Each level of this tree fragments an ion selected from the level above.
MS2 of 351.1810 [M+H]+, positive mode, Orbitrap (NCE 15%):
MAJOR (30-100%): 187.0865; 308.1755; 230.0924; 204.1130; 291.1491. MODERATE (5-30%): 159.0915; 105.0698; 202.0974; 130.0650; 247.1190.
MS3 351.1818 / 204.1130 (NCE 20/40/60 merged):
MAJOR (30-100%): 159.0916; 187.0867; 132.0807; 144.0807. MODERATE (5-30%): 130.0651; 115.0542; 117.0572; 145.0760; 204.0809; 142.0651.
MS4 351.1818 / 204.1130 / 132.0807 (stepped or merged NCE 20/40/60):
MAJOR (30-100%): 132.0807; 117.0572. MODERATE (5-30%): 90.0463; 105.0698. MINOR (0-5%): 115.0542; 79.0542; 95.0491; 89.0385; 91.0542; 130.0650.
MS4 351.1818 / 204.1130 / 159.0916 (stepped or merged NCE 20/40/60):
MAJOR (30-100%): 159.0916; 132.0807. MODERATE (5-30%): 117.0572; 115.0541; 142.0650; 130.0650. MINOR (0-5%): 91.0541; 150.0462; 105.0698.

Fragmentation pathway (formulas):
C20H23N4O2+, minus C9H9NO gives C11H14N3O+, minus C2H4N2O gives C9H10N+
C20H23N4O2+, minus C9H9NO gives C11H14N3O+, minus CH3NO gives C10H11N2+
Elemental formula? C20H22N4O2
Any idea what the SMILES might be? c1cccc2c(CC(NC(N)=O)C(=O)NC(C)c3ccccc3)c[nH]c12
